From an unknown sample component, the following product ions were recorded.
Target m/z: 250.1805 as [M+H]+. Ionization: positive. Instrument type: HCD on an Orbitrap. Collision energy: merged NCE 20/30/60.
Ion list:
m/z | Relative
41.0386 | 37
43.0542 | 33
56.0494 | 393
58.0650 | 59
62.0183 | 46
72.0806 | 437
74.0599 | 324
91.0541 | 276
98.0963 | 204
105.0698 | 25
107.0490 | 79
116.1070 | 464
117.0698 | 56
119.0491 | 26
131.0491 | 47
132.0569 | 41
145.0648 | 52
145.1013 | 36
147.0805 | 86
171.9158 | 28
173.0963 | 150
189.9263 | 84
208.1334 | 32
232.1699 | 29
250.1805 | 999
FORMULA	C15H23NO2
SMILES	C=CCc1ccccc1OCC(O)CNC(C)C
NAME	Alprenolol
